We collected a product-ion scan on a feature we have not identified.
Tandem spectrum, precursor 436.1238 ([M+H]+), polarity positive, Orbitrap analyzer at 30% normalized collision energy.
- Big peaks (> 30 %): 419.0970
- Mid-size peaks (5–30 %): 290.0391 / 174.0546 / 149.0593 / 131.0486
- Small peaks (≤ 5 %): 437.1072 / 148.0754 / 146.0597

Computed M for [M+H]+: 436.1238 - 1.0073 = 435.1165
Taking C22H18FN5O2S from the 119 candidates at 5 ppm (0.0 ppm error, RDBE 16).
Product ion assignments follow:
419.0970 C22H16FN4O2S+, loss of ammonia (H3N)
174.0546 C10H8NO2+, loss of C12H11FN4S
131.0486 C9H7O+, loss of C13H12FN5OS
The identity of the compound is NC(=O)c1cccc(CCNC(=O)c2nc(-c3cccs3)n(-c3cccc(F)c3)n2)c1, formula C22H18FN5O2S.
